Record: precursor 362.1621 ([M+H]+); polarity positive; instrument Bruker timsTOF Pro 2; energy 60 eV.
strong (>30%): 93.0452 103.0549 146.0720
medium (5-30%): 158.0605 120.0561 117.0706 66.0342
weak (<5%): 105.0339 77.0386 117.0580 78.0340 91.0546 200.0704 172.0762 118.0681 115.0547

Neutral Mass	361.1539
Fragments	158.0605 C10H8NO+, 146.0720 C8H8N3+, 120.0561 C6H6N3+, 117.0580 C8H7N+, 93.0452 C5H5N2+, 78.0340 C5H4N+, 77.0386 C6H5+, 66.0342 C4H4N+
Formula	C20H19N5O2
Rdbe	14
Smiles	CC(NC(=O)CCc1ncc(-c2ccccc2)o1)c1nnc2ccccn12
